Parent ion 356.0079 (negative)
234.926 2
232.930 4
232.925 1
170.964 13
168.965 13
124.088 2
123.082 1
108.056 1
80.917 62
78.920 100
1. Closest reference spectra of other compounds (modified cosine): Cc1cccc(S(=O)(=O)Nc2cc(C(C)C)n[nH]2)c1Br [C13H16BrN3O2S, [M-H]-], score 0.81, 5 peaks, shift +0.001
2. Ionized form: [M-H]-
3. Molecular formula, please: C13H16BrN3O2S
4. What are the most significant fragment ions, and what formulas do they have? 232.930 C7H6BrO2S-, 168.965 C7H6Br-, 78.920 Br-
5. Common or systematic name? 4-bromo-2-methyl-N-[3-(propan-2-yl)-1H-pyrazol-5-yl]benzene-1-sulfonamide
6. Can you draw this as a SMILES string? Cc1cc(Br)ccc1S(=O)(=O)Nc1cc(C(C)C)n[nH]1
7. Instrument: Bruker timsTOF Pro 2
8. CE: 60 eV
9. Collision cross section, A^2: 172.8
